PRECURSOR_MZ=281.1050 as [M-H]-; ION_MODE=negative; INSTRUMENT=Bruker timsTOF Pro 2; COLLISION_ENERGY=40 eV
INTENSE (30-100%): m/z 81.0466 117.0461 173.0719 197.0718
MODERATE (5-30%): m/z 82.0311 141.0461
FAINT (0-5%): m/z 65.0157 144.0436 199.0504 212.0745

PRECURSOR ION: C15H13N4O2-
FRAGMENTS: 199.0504 C11H7N2O2-; 173.0719 C10H9N2O-; 141.0461 C9H5N2-; 82.0311 C4H4NO-; 81.0466 C4H5N2-
FORMULA: C15H14N4O2
RDBE: 11
GROUPS: amide; benzene ring; pyrazole
SMILES: Cc1cc(C(=O)Nc2cccc(-c3ncc(C)o3)c2)[nH]n1
NAME: 3-methyl-N-[3-(5-methyl-1,3-oxazol-2-yl)phenyl]-1H-pyrazole-5-carboxamide
